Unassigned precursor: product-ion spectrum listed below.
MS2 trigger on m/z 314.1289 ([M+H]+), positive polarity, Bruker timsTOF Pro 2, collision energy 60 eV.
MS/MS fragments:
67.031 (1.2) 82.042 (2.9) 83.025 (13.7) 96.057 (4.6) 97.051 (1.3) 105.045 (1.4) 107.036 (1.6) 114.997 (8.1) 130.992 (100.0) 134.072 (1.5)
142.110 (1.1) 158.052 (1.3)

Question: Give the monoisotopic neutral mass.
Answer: 313.1209
Question: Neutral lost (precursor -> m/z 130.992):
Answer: C9H17N3O
Question: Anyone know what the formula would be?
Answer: C12H19N5O3S
Question: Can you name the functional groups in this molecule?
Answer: sulfonamide, pyrazole
Question: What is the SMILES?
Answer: c1(S(=O)(=O)Nc2noc(C(C)(C)C)n2)cnn(C(C)C)c1
